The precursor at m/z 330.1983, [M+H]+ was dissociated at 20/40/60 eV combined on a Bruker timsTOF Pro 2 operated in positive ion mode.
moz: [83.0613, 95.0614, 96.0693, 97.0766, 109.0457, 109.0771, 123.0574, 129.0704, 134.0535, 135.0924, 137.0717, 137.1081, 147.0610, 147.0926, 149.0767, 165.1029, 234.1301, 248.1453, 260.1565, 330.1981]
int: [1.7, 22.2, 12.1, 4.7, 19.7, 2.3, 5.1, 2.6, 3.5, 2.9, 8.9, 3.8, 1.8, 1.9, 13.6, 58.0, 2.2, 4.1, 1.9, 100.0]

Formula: C19H24FN3O
Assigned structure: Cn1ccnc1C1OCCCC1NC1CC(c2ccc(F)cc2)C1
